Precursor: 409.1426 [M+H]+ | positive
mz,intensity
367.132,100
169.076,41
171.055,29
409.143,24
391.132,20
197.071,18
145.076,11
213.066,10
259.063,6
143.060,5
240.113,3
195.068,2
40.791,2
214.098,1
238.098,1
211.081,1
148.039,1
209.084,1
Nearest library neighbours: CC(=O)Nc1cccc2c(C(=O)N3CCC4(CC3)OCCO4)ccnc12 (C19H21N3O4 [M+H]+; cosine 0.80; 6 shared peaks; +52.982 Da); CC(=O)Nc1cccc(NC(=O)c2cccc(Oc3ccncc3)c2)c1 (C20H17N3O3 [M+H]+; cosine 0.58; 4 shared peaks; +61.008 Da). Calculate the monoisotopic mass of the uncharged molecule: 408.1353. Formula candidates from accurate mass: C22H21ClN4O2 (0.0 ppm), C17H22Cl2N8 (+2.1 ppm), C13H30Cl2N4O4S (-2.8 ppm), C12H22ClFN10OS (-4.4 ppm); 97 CHNOPSFCl formulas within 5 ppm. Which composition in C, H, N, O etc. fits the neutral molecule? C22H21ClN4O2. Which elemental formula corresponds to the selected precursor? C22H22ClN4O2+. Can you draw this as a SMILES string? CC(=O)Nc1cccc2c(C(=O)N3CCN(c4ccccc4Cl)CC3)ccnc12. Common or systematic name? N-{4-[4-(2-CHLOROPHENYL)PIPERAZINE-1-CARBONYL]QUINOLIN-8-YL}ACETAMIDE. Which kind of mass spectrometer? Orbitrap ID-X. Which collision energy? merged NCE 20/30/60.
